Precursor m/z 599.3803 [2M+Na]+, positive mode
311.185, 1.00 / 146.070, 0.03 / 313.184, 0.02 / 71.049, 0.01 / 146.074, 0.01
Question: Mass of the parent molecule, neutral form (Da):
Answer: 288.1950
Question: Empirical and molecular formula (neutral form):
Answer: C16H24N4O
Question: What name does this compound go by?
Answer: 3-(2-cyclohexylcyclopropyl)-1-methyl-1-[(pyrazin-2-yl)methyl]urea
Question: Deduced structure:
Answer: CN(Cc1cnccn1)C(=O)NC1CC1C1CCCCC1
Question: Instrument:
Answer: Bruker timsTOF Pro 2
Question: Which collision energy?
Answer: 60 eV
Question: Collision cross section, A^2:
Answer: 238.7
